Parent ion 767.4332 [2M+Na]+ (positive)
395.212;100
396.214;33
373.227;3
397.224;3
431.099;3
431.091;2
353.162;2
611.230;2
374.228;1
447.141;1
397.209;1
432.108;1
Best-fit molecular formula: C22H29FN2O2. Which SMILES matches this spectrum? O=C1CCC(NC(=O)C2(Cc3cccc(F)c3)CCCCC2)C2(CCC2)N1. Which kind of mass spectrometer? Bruker timsTOF Pro 2. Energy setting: 20 eV. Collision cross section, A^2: 270.1.
